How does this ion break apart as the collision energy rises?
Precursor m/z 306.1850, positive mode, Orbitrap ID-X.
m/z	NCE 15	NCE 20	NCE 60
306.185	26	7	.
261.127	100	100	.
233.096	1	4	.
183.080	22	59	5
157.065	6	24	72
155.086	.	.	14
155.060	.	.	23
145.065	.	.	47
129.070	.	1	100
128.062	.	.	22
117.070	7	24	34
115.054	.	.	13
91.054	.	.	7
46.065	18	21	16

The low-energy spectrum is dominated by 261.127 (C19H17O+), the high-energy spectrum by 129.070 (C10H9+).
So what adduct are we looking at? [M+H]+
Neutral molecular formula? C21H23NO
So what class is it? Benzenoids / Naphthalenes
Best-matching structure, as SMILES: CN(C)C(CCOc1cccc2ccccc12)c1ccccc1
Molecule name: Dapoxetine
